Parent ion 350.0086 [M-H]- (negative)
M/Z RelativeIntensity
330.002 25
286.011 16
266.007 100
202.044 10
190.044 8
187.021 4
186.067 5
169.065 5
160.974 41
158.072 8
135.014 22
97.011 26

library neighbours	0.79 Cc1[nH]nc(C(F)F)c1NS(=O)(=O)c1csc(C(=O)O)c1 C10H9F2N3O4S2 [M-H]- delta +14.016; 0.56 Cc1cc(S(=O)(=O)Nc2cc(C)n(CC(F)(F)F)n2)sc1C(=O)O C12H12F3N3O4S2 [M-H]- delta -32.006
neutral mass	351.0159
formula	C11H11F2N3O4S2
neutral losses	FH (hydrogen fluoride) to 330.002
rdbe	7
smiles	Cc1[nH]nc(C(F)F)c1NS(=O)(=O)c1cc(C(=O)O)sc1C
instrument	Bruker timsTOF Pro 2
collision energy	20/40/60 eV combined
ccs	169.3
